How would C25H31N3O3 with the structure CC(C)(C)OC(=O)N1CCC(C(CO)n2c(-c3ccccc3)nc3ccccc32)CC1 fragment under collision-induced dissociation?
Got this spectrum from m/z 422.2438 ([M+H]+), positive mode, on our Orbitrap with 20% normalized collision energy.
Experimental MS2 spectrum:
128.1065 / 155 C7H14NO+; 195.0914 / 69 C13H11N2+; 322.1917 / 43 C20H24N3O+; 366.1807 / 1000 C21H24N3O3+; 422.2438 / 556 C25H32N3O3+
